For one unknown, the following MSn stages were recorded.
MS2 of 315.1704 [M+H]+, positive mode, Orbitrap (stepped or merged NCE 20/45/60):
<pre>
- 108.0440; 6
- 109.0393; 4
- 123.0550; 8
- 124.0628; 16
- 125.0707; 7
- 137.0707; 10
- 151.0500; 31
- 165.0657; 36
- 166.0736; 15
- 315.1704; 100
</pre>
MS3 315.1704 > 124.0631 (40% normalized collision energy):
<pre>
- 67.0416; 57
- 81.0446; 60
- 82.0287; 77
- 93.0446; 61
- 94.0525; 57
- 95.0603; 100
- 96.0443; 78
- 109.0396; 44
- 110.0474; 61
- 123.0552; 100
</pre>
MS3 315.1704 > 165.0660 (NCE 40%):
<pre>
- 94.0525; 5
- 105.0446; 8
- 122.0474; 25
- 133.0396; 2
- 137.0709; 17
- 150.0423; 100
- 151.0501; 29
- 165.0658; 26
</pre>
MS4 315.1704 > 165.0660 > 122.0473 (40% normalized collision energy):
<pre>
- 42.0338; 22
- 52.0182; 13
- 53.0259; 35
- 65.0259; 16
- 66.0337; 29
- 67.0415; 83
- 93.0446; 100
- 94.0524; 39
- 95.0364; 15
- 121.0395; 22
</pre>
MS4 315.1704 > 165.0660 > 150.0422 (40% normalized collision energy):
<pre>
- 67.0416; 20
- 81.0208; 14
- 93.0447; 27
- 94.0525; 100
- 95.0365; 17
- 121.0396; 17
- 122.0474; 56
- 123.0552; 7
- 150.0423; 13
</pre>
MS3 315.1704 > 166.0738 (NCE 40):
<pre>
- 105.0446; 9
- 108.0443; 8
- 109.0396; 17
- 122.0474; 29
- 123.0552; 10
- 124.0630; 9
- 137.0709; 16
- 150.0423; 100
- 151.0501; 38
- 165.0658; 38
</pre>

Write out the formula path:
C18H23N2O3+ -(C12H15O2)-> C6H8N2O+
C18H23N2O3+ -(C10H14O)-> C8H9N2O2+ -(C2H3O)-> C6H6N2O+
C18H23N2O3+ -(C10H14O)-> C8H9N2O2+ -(CH3)-> C7H6N2O2+
C18H23N2O3+ -(C10H13O)-> C8H10N2O2+
1. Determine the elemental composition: C18H22N2O3
2. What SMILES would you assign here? COc1ccc(NC(=O)COc2ccc(C(C)(C)C)cc2)cn1
